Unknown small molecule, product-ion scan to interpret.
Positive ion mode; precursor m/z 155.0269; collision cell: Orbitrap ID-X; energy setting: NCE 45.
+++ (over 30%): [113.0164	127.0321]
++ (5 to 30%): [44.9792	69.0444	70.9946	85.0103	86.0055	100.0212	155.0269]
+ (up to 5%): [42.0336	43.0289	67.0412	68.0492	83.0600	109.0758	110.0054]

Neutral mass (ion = [M+H-H2O]+): 155.0269 + 17.0033 = 172.0302 Da.
Searched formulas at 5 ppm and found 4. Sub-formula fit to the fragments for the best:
C5H10ClFO3 -0.4 ppm, 57%
C4H10FO4P +0.7 ppm, 0%
C6H8N2O2S -2.7 ppm, 99%
Second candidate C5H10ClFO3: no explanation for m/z 86.0055. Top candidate C6H8N2O2S: C3H4NS+.
Fragment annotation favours C6H8N2O2S, with a -2.7 ppm error and RDBE of 4.
Fragment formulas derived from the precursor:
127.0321 C5H7N2S+, loss of carbon monoxide (CO)
113.0164 C4H5N2S+, loss of C2H2O
100.0212 C4H6NS+, loss of C2HNO
86.0055 C3H4NS+, loss of C3H3NO
Rough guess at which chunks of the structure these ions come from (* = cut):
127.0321 *CCc1csc(N)n1
113.0164 *Cc1csc(N)n1
100.0212 *Cc1csc(*)n1
86.0055 *c1csc(*)n1
Match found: C6H8N2O2S / Nc1nc(CCC(=O)O)cs1
